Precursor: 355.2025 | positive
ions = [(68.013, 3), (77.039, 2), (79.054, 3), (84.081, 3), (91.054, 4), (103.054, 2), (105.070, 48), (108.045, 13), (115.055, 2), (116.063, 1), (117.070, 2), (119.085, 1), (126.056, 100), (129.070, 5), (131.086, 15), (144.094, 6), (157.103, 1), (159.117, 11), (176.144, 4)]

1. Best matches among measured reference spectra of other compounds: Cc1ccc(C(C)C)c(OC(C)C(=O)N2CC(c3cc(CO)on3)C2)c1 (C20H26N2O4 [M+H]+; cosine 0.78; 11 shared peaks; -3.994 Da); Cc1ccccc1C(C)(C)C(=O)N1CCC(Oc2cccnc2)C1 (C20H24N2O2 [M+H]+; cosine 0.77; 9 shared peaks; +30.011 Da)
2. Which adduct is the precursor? [M+H]+
3. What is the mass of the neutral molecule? 354.1943
4. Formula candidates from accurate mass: C21H26N2O3 (+2.5 ppm), C11H24F6N6 (-4.1 ppm), C18H30ClF3O (+4.2 ppm), C16H32F2N2S2 (-6.4 ppm), C14H23FN8O2 (+6.8 ppm); 43 CHNOPSFCl formulas within 10 ppm
5. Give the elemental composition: C21H26N2O3
6. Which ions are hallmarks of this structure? 91.054 = benzyl/tropylium; 84.081 = tetrahydropyridinium (piperidine type)
7. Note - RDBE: 10
8. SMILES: Cc1ccc(C2CCCCN2C(=O)CCn2c(C)cc(O)cc2=O)cc1
9. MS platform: Bruker timsTOF Pro 2
10. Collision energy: 60 eV
11. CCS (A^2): 186.6
